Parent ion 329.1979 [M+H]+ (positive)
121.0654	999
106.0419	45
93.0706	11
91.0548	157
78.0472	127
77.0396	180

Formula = C18H24N4O2
Fragments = 121.0654 C8H9O+, 106.0419 C5H4N3+, 91.0548 C7H7+, 78.0472 C6H6+, 77.0396 C6H5+
Rdbe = 9
Smiles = COc1ccc(CN2CCCN(c3nc(C4CC4)no3)CC2)cc1
Instrument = Bruker timsTOF Pro 2
Collision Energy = 60 eV
Ccs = 178.1
